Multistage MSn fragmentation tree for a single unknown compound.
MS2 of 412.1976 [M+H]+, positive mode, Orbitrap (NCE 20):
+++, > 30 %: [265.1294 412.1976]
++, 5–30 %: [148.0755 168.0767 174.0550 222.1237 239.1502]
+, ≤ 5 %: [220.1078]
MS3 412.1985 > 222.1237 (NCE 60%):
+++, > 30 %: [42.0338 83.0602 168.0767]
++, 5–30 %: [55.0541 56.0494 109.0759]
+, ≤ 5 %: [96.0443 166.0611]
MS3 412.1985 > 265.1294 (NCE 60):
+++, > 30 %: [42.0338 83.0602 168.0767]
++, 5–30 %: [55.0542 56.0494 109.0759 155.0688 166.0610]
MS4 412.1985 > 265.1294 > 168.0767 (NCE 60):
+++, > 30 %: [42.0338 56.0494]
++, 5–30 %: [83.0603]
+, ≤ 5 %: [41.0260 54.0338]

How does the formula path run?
C21H26N5O4+ -(C10H10N2O2)-> C11H16N3O2+
C21H26N5O4+ -(C9H9NO)-> C12H17N4O3+ -(C5H7NO)-> C7H10N3O2+
Formula	C21H25N5O4
Smiles	COc1ccc2cc(C(=O)NC3CCN(c4cn(C)c(=O)n(C)c4=O)CC3)[nH]c2c1
